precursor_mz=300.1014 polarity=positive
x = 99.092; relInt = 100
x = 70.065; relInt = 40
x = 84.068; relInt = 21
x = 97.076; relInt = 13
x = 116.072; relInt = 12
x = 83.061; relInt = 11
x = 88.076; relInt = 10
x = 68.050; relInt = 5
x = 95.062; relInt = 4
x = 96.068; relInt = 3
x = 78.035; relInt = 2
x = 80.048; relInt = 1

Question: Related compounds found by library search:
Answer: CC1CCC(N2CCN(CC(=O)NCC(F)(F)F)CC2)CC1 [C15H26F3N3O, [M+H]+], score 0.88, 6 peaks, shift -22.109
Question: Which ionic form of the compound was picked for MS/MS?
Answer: [M+H]+
Question: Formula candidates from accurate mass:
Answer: C12H17N3O4S (+0.5 ppm), C20H13NO2 (-1.7 ppm), C11H20Cl2FN3O (-8.8 ppm); 43 CHNOPSFCl formulas within 10 ppm
Question: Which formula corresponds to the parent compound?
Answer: C12H17N3O4S
Question: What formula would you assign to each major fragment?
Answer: 116.072 C5H10NO2+; 99.092 C5H11N2+; 97.076 C5H9N2+; 88.076 C4H10NO+; 84.068 C4H8N2+; 83.061 C4H7N2+; 70.065 C4H8N+; 68.050 C4H6N+
Question: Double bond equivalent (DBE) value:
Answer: 6
Question: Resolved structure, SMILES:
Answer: COC(=O)CN1CCN(S(=O)(=O)c2cccnc2)CC1
Question: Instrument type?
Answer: Bruker timsTOF Pro 2
Question: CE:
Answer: 60 eV
Question: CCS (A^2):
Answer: 166.8
